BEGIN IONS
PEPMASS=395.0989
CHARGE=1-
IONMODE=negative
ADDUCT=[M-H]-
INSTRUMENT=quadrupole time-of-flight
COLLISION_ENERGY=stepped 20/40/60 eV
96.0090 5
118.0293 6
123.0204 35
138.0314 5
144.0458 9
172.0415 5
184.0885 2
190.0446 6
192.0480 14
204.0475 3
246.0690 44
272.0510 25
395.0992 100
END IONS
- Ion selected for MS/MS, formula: C20H16FN4O2S-
- Mass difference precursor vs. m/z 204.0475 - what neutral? C9H9N3S
- Neutral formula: C20H17FN4O2S
- What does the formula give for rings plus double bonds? 14
- Substructure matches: amide; lactam; benzene ring; aryl fluoride
- Translate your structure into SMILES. O=C(Nc1nnc(Cc2ccccc2)s1)C1CC(=O)N(c2ccccc2F)C1
